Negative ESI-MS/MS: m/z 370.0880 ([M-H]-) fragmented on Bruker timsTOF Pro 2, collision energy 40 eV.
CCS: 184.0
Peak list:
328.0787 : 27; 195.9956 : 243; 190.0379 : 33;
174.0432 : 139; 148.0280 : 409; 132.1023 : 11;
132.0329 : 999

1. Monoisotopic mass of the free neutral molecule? 371.0940
2. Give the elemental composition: C18H17N3O4S
3. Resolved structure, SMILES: O=C1CC(=O)Nc2cc(S(=O)(=O)N3CCCc4ccccc43)ccc2N1
